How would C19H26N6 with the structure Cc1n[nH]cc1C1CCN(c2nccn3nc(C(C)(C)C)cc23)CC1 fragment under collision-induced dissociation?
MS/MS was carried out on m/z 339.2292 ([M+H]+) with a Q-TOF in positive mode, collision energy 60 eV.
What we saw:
# DOMINANT [>30%]
203.130 [C11H15N4+]	188.105 [C10H12N4+]	187.098 [C10H11N4+]	173.082 [C9H9N4+]	147.069 [C7H7N4+]	120.056 [C6H6N3+]
# INTERMEDIATE [5-30%]
241.144 [C14H17N4+]	229.145 [C13H17N4+]	214.122 [C12H14N4+]	213.114 [C12H13N4+]	199.099 [C11H11N4+]	175.100 [C9H11N4+]	162.103 [C9H12N3+]	160.087 [C9H10N3+]	146.072 [C8H8N3+]	121.076 [C7H9N2+]	95.061 [C5H7N2+]	94.065 [C6H8N+]	93.045 [C5H5N2+]	80.049 [C5H6N+]
Collision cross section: 194.6
